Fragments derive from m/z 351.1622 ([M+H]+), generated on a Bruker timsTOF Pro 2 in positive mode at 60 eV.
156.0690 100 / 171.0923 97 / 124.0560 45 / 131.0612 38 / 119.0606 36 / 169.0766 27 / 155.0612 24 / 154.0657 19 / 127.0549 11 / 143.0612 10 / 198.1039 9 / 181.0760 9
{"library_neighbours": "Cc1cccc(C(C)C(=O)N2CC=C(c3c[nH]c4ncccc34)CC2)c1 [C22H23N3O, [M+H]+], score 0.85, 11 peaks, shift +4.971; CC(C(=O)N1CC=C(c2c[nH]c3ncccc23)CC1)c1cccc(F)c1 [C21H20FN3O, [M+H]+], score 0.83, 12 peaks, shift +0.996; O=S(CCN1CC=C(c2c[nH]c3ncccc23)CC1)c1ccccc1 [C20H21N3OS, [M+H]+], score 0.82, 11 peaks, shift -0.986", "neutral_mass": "350.1543", "candidate_formulas": "C20H19FN4O (+1.8 ppm), C17H29ClFO2P (-8.1 ppm), C12H26ClF3N4S (+8.7 ppm); 63 CHNOPSFCl formulas within 10 ppm", "formula": "C20H19FN4O", "fragments": "181.0760 C12H9N2+; 169.0766 C8H10FN2O+; 154.0657 C11H8N+; 124.0560 C7H7FN+; 119.0606 C7H7N2+", "groups": "urea, benzene ring, pyridine, aryl fluoride", "smiles": "CN(C(=O)N1CC=C(c2c[nH]c3ncccc23)CC1)c1ccc(F)cc1"}
